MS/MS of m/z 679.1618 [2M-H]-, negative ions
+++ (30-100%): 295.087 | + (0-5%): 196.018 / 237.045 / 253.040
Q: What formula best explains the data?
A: C13H16N4O5S
Q: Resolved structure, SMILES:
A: Cn1ncc2cc(S(=O)(=O)N3CCOCC3CC(=O)O)cnc21
Q: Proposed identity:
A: 2-[4-({1-methyl-1H-pyrazolo[3,4-b]pyridin-5-yl}sulfonyl)morpholin-3-yl]acetic acid
Q: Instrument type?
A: Bruker timsTOF Pro 2
Q: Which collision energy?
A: 60 eV
Q: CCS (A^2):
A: 233.3
